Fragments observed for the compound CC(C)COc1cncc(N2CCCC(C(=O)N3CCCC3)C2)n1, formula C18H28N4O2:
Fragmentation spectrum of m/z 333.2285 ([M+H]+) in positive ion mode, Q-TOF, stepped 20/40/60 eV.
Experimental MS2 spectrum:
mz,intensity,formula
72.0814,4,C4H10N+
122.0719,2,C6H8N3+
124.0511,9,C5H6N3O+
138.0667,3,C6H8N3O+
150.0669,10,C7H8N3O+
150.1035,4,C8H12N3+
178.0984,64,C9H12N3O+
206.0932,15,C10H12N3O2+
277.1670,23,C14H21N4O2+
333.2295,100,C18H29N4O2+
